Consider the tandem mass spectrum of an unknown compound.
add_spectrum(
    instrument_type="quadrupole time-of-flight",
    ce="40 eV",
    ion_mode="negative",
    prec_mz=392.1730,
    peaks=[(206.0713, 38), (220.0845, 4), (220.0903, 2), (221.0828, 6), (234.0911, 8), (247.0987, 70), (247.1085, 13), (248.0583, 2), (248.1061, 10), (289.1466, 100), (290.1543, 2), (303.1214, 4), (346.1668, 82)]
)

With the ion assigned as [M+HCOO]-, the free molecule has mass 392.1730 - 44.9982 = 347.1748.
10 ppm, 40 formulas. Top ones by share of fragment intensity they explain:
C20H21N5O +0.5 ppm, 99%
C12H25N7O3S +2.4 ppm, 93%
C15H27FN3O3P -7.5 ppm, 94%
Fragment-based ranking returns C20H21N5O; error = +0.5 ppm, RDBE = 13.
So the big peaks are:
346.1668 C20H20N5O-, loss of formic acid from the adduct (CH2O2)
289.1466 C18H17N4-, loss of C3H5NO3
247.0987 C15H11N4-, loss of C6H11NO3
221.0828 C13H9N4-, loss of C8H13NO3
206.0713 C13H8N3-, loss of C8H14N2O3
The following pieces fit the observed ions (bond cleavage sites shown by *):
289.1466 *C1CCCN(c2cc(C)c(C#N)c3nc4ccccc4n23)C1
221.0828 *N(*)c1cc(C)c(C#N)c2nc3ccccc3n12
206.0713 *c1cc(C)c(C#N)c2nc3ccccc3n12
Pretty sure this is CNC(=O)C1CCCN(c2cc(C)c(C#N)c3nc4ccccc4n23)C1 - formula checks out as C20H21N5O.
